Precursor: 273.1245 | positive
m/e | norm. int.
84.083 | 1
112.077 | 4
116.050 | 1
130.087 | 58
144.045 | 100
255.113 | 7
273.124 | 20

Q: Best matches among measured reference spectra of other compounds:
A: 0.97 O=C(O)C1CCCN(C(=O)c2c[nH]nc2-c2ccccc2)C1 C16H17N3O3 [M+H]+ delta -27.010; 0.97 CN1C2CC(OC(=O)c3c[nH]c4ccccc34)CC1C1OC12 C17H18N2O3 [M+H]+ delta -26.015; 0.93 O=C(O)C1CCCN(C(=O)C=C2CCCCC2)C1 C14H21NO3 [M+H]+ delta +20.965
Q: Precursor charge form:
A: [M+H]+
Q: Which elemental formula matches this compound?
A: C15H16N2O3
Q: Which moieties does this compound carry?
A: carboxylic acid; amide; benzene ring; indole; piperidine
Q: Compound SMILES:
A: c1cccc2[nH]cc(C(=O)N3CCCC(C(=O)O)C3)c12
Q: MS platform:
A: Bruker timsTOF Pro 2
Q: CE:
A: 20 eV
